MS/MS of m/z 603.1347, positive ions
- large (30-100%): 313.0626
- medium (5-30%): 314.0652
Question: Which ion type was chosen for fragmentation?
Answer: [2M+Na]+
Question: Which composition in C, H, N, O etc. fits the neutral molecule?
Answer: C14H14N2O3S
Question: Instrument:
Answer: Bruker timsTOF Pro 2
Question: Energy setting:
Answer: 40 eV
Question: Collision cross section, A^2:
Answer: 283.6
